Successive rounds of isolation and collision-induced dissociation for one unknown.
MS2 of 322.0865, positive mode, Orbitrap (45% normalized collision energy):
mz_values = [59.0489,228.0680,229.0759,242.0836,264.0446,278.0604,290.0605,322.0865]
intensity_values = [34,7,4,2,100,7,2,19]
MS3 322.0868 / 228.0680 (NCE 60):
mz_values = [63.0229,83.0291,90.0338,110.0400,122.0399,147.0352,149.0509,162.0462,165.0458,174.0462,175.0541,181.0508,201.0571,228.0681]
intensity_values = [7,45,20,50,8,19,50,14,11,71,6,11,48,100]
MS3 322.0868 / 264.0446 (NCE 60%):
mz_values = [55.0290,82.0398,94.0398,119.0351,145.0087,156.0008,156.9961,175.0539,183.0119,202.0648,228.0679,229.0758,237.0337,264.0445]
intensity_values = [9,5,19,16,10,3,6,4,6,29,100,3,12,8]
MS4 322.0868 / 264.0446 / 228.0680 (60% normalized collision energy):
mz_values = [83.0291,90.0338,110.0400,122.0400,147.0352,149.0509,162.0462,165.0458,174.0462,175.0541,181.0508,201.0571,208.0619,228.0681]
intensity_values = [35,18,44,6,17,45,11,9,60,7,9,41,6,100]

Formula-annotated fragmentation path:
C14H14ClFN5O+, minus C3H7ClO gives C11H7FN5+
C14H14ClFN5O+, minus C3H6O gives C11H8ClFN5+, minus ClH gives C11H7FN5+
Question: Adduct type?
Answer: [M+H]+
Question: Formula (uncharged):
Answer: C14H13ClFN5O
Question: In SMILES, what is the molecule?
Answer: COCCn1cnc2c(Nc3ccc(Cl)c(F)c3)ncnc21
